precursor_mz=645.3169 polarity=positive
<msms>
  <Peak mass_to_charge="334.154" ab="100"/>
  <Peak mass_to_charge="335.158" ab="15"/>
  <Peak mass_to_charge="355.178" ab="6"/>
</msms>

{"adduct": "[2M+Na]+", "formula": "C18H21N3O2", "fragments": "334.154 C18H21N3NaO2+", "name": "N-{[(2R,3S)-2-phenyloxolan-3-yl]methyl}-1H,4H,5H,6H-cyclopenta[c]pyrazole-3-carboxamide", "smiles": "O=C(NCC1CCOC1c1ccccc1)c1n[nH]c2c1CCC2", "instrument": "Bruker timsTOF Pro 2", "collision_energy": "stepped 20/40/60 eV", "ccs": "236.9"}
